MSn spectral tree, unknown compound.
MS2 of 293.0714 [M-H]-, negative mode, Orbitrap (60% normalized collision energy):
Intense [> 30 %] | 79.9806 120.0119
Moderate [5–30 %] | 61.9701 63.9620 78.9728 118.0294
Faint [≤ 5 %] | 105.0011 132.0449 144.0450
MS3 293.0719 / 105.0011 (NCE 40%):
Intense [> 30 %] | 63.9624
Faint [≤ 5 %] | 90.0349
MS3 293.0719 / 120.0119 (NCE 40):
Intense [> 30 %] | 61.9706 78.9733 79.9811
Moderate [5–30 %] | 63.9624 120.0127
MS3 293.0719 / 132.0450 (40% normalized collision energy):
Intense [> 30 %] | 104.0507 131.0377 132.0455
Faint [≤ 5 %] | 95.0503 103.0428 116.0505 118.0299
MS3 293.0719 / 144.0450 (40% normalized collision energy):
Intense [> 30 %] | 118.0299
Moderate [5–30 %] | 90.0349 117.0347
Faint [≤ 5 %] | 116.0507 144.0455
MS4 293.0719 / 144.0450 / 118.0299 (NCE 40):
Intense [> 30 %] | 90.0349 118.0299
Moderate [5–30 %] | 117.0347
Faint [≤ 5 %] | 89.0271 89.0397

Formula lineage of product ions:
C12H13N4O3S-, minus C9H8N4O gives C3H5O2S-
C12H13N4O3S-, minus C9H7N3O gives C3H6NO2S-
Question: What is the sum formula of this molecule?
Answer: C12H14N4O3S
Question: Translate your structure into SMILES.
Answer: c1cc(-n2cc(CNS(=O)(=O)C3CC3)nn2)ccc1O
